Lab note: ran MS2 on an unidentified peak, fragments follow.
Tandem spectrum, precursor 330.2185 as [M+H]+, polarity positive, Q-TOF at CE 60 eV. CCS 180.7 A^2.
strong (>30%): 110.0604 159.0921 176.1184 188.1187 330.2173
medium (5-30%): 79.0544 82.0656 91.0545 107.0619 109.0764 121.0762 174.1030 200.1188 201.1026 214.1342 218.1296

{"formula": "C19H27N3O2", "groups": "alcohol, piperidine, pyrimidine", "smiles": "OC1CN(c2nc(C3CC3)nc3c2CCC3)CC2(CCOCC2)C1", "name": "2-{2-cyclopropyl-5H,6H,7H-cyclopenta[d]pyrimidin-4-yl}-9-oxa-2-azaspiro[5.5]undecan-4-ol"}
